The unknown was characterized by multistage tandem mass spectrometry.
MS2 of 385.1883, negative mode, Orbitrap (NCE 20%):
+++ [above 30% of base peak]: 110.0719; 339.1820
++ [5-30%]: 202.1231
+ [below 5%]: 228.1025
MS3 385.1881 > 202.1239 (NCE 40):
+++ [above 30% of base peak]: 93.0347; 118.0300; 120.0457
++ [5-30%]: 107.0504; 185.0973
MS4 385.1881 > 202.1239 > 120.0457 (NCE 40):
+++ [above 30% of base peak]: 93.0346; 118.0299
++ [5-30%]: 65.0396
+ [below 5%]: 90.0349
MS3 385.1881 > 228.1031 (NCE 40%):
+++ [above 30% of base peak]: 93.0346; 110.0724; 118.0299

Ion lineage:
C20H25N4O4- -(C7H9N3O3)-> C13H16NO- -(C6H10)-> C7H6NO-
C20H25N4O4- -(C6H11N3O2)-> C14H14NO2-
PRECURSOR_TYPE: [M+HCOO]-. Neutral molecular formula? C19H24N4O2. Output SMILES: Cc1cc(NC(=O)NC2CC3(CCCC3)Oc3ccccc32)n(C)n1.
